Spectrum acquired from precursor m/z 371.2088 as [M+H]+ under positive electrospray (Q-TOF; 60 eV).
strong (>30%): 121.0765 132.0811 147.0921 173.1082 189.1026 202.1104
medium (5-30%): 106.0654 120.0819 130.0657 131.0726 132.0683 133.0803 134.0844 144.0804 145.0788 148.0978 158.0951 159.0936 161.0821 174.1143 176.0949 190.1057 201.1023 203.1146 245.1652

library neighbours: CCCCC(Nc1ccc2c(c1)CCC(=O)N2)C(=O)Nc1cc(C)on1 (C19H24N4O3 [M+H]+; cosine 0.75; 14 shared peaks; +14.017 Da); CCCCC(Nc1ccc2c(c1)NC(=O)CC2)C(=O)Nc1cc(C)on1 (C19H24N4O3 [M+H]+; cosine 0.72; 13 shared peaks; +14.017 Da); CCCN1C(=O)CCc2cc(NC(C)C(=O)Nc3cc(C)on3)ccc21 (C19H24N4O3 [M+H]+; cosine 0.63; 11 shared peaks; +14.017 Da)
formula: C20H26N4O3
precursor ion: C20H27N4O3+
smiles: CCCCC(Nc1ccc2c(c1)CCCC(=O)N2)C(=O)Nc1cc(C)on1
